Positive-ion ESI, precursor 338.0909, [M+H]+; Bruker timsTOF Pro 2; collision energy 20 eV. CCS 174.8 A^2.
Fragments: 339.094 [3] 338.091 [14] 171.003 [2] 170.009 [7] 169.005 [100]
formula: C15H16ClN3O4
fragments: 169.005 C8H6ClO2+
groups: amide, methoxy, benzene ring, pyrazole, aryl chloride
smiles: COc1ccc(C(=O)NC2COCC2Oc2cn[nH]c2)cc1Cl
